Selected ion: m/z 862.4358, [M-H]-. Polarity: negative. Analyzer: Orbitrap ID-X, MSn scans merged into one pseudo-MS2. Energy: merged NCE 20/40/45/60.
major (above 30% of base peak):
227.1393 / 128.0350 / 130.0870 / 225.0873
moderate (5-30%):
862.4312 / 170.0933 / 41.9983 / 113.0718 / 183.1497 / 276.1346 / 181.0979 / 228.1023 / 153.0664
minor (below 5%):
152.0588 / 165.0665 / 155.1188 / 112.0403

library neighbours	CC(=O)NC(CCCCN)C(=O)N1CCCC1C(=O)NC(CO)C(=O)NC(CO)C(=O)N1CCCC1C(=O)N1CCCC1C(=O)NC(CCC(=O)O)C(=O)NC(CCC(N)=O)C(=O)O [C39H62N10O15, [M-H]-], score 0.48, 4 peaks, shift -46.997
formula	C44H61N7O11
diagnostic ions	41.9983 = cyanate
class	Carboxylic acids and derivatives / Amino acids, peptides, and analogues
name	H-Tyr-Pro-Phe-Val-Glu-Pro-Ile-OH
smiles	CCC(C)C(NC(=O)C1CCCN1C(=O)C(CCC(=O)O)NC(=O)C(NC(=O)C(Cc1ccccc1)NC(=O)C1CCCN1C(=O)C(N)Cc1ccc(O)cc1)C(C)C)C(=O)O
